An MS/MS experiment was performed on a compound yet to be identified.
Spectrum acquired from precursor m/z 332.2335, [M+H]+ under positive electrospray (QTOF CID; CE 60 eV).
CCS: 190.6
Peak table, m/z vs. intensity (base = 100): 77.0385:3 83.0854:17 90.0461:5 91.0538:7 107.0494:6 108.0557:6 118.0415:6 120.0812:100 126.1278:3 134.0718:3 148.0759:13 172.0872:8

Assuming [M+H]+, what neutral mass results? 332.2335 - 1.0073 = 331.2262 Da.
12 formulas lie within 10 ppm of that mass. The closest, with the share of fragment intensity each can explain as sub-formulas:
C19H29N3O2 +0.7 ppm, 100%
C12H29N9S -1.3 ppm, 80%
C12H26FN9O +5.4 ppm, 87%
C15H25N9 +8.9 ppm, 86%
With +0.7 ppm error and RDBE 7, C19H29N3O2 fits the fragments better than the alternatives.
Key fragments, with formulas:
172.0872 C10H10N3+, loss of C9H20O2
148.0759 C9H10NO+, loss of C10H20N2O
120.0812 C8H10N+, loss of C11H20N2O2
107.0494 C7H7O+, loss of C12H23N3O
91.0538 C7H7+, loss of C12H23N3O2; benzyl/tropylium
90.0461 C7H6+, loss of C12H24N3O2
83.0854 C6H11+, loss of C13H19N3O2
Substructures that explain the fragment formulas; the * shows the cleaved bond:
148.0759 *Cc1ccc(C(=O)NC)cc1
120.0812 *c1ccc(CN(*)C)cc1
107.0494 *C(=O)c1ccc(*)cc1
91.0538 *Cc1ccc(*)cc1
The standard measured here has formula C19H29N3O2 and structure C1CCCC(CC(N)C(=O)N(C)Cc2ccc(C(=O)NC)cc2)C1.
